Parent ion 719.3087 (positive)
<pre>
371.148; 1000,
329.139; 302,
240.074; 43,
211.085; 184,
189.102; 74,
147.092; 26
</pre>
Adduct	[2M+Na]+
Formula	C20H20N4O2
Smiles	CC(=O)N1CCc2cccc(NCc3nc(-c4cccc(C)c4)no3)c21
Instrument	Bruker timsTOF Pro 2
Collision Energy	60 eV
Ccs	246.7
